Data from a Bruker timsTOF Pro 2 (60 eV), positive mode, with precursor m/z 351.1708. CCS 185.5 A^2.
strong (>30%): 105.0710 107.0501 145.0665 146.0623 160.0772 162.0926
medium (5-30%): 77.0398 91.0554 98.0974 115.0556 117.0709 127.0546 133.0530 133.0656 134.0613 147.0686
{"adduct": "[M+H]+", "formula": "C21H22N2O3", "smiles": "c1(C#N)ccc(OC(C)(C)C(=O)N2Cc3ccccc3OCC2C)cc1"}
